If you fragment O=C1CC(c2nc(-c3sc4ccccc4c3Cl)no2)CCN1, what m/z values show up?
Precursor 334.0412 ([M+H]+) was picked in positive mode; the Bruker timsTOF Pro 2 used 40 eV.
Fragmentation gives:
mass/charge	rel. int.	label
70.0658	0.06	C4H8N+
80.0502	0.07	C5H6N+
98.0606	1.00	C5H8NO+
108.0450	0.07	C6H6NO+
126.0554	0.75
174.0267	0.02
181.9834	0.06
208.9952	0.04	C9H6ClN2S+
CCS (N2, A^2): 177.1
